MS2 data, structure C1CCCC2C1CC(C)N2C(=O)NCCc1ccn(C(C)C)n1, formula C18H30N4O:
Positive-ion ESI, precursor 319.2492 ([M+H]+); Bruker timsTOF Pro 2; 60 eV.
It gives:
# M/Z | height
138.0671 | 6
123.1180 | 6
95.0862 | 7
95.0610 | 44
81.0703 | 100
79.0546 | 29
77.0386 | 5
68.0497 | 3
67.0545 | 14
65.0389 | 2
